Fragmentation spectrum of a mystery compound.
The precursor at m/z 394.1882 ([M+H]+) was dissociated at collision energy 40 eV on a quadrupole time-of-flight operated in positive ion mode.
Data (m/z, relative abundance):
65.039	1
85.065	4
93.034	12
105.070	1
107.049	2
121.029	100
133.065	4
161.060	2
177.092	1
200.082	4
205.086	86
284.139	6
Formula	C21H23N5O3
Smiles	Cc1ccc(-n2nc(C)cc2NC(=O)c2cccc(OCC3CCCO3)c2)nn1
